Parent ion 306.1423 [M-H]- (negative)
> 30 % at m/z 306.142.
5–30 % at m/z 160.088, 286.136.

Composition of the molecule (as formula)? C16H19F2N3O
Product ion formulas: 286.136 C16H17FN3O-; 160.088 C9H10N3-
Substructures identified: amide; benzene ring; imidazole
SMILES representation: O=C(NCCc1nc2ccccc2[nH]1)C1CCCC(F)(F)C1
Which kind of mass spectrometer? Orbitrap ID-X
Which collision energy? NCE 20
